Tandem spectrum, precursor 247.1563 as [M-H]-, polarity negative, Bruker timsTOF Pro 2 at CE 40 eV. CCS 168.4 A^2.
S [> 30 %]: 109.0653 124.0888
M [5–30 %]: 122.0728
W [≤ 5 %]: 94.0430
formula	C13H20N4O
groups	urea, pyrazole
smiles	CCc1cc(NC(=O)NC2CC3CC3C2)n(C)n1
name	3-{bicyclo[3.1.0]hexan-3-yl}-1-(3-ethyl-1-methyl-1H-pyrazol-5-yl)urea
